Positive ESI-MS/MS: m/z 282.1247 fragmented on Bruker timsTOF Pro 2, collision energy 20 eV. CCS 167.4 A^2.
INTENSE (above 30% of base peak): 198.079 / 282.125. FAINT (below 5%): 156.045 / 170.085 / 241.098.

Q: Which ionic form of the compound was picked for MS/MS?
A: [M+H]+
Q: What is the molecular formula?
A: C16H15N3O2
Q: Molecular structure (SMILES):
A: Cc1noc(C)c1N(C)C(=O)c1ccc2ncccc2c1
